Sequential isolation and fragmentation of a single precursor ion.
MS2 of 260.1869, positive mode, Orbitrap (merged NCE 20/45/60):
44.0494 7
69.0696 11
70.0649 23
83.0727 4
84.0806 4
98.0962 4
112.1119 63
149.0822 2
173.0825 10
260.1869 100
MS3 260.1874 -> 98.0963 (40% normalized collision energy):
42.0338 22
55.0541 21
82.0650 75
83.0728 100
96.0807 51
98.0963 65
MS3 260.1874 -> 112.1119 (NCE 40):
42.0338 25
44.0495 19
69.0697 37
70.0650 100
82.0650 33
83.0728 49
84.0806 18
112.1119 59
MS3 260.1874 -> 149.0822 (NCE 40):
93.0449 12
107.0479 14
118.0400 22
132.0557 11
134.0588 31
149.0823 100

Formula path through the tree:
C14H22N5+ -(C8H10N4)-> C6H12N+
C14H22N5+ -(C7H8N4)-> C7H14N+
C14H22N5+ -(C7H13N)-> C7H9N4+
1. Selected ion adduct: [M+H]+
2. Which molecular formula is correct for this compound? C14H21N5
3. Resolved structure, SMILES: CC1CCN(C)CC1N(C)c1ncnc2[nH]ccc12
